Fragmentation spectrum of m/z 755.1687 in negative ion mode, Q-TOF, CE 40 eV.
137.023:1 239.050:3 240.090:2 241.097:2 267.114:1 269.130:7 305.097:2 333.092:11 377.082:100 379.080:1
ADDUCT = [2M-H]-
NEUTRAL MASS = 378.0886
FORMULA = C17H18N2O6S
FRAGMENTS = 333.092 C16H17N2O4S-, 269.130 C16H17N2O2-
SMILES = Cc1oc(CNC(=O)c2ccc(N3CCCS3(=O)=O)cc2)cc1C(=O)O
